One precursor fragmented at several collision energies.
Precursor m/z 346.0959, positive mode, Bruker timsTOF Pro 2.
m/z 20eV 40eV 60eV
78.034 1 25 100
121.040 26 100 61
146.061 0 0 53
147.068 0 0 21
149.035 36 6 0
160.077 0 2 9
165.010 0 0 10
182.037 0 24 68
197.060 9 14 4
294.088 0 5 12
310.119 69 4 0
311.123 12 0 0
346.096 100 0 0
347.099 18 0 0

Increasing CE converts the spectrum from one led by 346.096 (C17H17ClN3O3+) to one led by 78.034 (C5H4N+).
Question: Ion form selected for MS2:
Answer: [M+H]+
Question: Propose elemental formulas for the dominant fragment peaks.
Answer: 310.119 C17H16N3O3+; 294.088 C16H12N3O3+; 182.037 C9H9ClNO+; 149.035 C7H5N2O2+; 146.061 C9H8NO+; 121.040 C6H5N2O+; 78.034 C5H4N+
Question: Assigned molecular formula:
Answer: C17H16ClN3O3
Question: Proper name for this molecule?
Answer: 6-(5-chloro-8-methoxy-1,2,3,4-tetrahydroquinoline-1-carbonyl)pyridine-3-carboxamide
Question: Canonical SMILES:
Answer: COc1ccc(Cl)c2c1N(C(=O)c1ccc(C(N)=O)cn1)CCC2
